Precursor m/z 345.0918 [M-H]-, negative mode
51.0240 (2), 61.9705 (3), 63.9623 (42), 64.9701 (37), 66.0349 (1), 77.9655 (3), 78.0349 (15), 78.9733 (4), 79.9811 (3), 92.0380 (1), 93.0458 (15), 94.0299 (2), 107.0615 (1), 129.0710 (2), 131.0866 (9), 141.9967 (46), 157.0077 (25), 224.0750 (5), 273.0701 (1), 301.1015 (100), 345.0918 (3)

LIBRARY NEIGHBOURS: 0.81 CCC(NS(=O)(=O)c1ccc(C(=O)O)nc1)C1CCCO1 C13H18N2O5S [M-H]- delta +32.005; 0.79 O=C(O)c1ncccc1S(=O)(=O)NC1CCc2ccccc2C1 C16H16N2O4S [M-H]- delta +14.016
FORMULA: C17H18N2O4S
NEUTRAL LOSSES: CO2 (carbon dioxide) to 301.1015
SMILES: C1CN(S(=O)(=O)c2cncc(C(=O)O)c2)CC1Cc1ccccc1
INSTRUMENT: Orbitrap ID-X, MSn scans merged into one pseudo-MS2
COLLISION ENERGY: stepped or merged NCE 20/30/40/60
